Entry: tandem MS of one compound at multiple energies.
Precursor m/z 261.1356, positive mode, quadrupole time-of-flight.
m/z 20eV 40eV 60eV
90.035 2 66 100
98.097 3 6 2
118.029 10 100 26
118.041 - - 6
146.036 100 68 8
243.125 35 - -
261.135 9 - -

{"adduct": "[M+H]+", "fragments": "243.125 C13H15N4O+, 146.036 C7H4N3O+", "formula": "C13H16N4O2", "smiles": "CCC1(O)CCN(C(=O)c2ccc3[nH]nnc3c2)C1"}
